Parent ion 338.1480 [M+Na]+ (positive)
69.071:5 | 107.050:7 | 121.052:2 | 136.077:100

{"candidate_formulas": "C12H24F3N3OS (-1.4 ppm), C17H21N3O3 (+1.5 ppm), C9H25N5O5S (+3.6 ppm); 34 CHNOPSFCl formulas within 10 ppm", "formula": "C17H21N3O3", "fragments": "136.077 C8H10NO+, 107.050 C7H7O+, 69.071 C5H9+", "smiles": "c1ccc(OC)c(C(NC(=O)C2CCCC2)c2noc(C)n2)c1", "instrument": "Bruker timsTOF Pro 2", "collision_energy": "40 eV", "ccs": "182.8"}
